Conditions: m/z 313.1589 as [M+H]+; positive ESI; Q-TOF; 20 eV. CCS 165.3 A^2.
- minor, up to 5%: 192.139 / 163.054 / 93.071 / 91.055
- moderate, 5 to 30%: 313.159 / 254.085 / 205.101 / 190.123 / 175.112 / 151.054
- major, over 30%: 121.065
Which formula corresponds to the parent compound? C15H24N2O3S
Candidate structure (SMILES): C1(Cc2ccccc2OC)CCCN1S(=O)(=O)NC(C)C
